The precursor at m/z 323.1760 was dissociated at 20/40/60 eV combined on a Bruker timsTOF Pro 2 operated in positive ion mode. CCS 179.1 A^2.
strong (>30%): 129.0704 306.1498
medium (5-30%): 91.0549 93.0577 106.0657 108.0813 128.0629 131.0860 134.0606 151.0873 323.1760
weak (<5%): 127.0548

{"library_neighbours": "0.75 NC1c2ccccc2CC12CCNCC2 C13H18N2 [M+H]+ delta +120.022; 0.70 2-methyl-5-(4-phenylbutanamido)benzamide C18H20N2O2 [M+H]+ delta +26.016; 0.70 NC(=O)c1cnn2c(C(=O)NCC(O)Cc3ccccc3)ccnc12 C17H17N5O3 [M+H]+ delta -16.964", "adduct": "[M+H]+", "formula": "C20H22N2O2", "fragments": "306.1498 C20H20NO2+; 134.0606 C8H8NO+; 129.0704 C10H9+; 128.0629 C10H8+; 108.0813 C7H10N+", "neutral_losses": "H3N (ammonia) to 306.1498", "diagnostic_ions": "91.0549 = benzyl/tropylium", "smiles": "c1cc(NC(=O)CC2CCc3ccccc3C2)c(C)c(C(N)=O)c1"}
